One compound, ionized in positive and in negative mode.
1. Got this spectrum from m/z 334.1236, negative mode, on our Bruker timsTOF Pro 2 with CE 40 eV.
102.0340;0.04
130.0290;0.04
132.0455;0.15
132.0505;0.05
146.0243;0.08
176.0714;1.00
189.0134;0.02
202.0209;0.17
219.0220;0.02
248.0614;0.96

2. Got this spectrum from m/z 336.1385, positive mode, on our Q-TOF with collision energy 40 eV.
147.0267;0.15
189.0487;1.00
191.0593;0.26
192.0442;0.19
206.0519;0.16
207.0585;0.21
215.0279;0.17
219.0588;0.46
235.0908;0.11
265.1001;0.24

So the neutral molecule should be 335.1309 from 334.1236 as [M-H]-, 335.1312 from 336.1385 as [M+H]+.
1. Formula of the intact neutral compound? C16H21N3O3S
2. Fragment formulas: from the [M+H]+ precursor, 265.1001 C13H17N2O2S+; 219.0588 C11H11N2OS+; 215.0279 C11H7N2OS+; 207.0585 C10H11N2OS+; 189.0487 C10H9N2S+
3. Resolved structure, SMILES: CCNC(=O)Nc1nc(-c2ccc(OC)c(COCC)c2)cs1
